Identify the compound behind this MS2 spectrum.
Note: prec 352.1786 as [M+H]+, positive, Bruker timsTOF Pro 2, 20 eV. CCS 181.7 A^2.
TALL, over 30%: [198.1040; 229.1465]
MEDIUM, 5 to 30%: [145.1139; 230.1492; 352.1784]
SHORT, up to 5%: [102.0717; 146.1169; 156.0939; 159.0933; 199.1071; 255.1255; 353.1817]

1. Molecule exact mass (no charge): 351.1707
2. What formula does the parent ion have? C16H23FN5O3+
3. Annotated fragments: 229.1465 C10H18FN4O+, 198.1040 C9H13FN3O+, 145.1139 C7H14FN2+
4. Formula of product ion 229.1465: C10H18FN4O+
5. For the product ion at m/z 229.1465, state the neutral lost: C6H5NO2
6. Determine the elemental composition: C16H22FN5O3
7. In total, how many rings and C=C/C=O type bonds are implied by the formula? 8
8. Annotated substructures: tertiary amine, urea, pyrrolidine, furan
9. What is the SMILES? Cc1nc(CN2CC(F)CC2CN(C)C(=O)NCc2ccoc2)no1
